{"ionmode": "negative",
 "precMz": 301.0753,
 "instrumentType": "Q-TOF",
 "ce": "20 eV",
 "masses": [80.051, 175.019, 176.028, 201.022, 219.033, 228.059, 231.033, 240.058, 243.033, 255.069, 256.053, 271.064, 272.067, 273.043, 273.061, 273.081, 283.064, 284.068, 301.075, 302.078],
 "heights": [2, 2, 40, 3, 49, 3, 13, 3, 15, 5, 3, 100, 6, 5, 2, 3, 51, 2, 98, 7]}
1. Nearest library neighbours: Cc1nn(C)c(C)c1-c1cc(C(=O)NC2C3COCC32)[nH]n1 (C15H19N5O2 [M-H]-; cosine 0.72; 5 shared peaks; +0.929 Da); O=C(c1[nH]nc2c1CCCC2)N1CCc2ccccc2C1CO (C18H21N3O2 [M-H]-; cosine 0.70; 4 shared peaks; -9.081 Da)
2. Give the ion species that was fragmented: [M-H]-
3. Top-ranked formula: C16H15ClN2O2
4. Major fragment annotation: 283.064 C16H12ClN2O-, 271.064 C15H12ClN2O-, 219.033 C11H8ClN2O-
5. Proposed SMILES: O=C(c1cc(-c2ccc(Cl)cc2)c[nH]1)N1CCC12COC2
